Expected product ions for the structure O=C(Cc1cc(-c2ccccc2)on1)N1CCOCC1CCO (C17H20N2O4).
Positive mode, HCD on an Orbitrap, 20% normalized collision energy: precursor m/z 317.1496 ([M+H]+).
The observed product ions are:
high [over 30%] | 299.1393 [C17H19N2O3+],154.0499,126.0549 [C6H8NO2+]
mid [5 to 30%] | 186.0550 [C11H8NO2+],132.1018 [C6H14NO2+],114.0913 [C6H12NO+],114.0549 [C5H8NO2+],86.0598 [C4H8NO+]
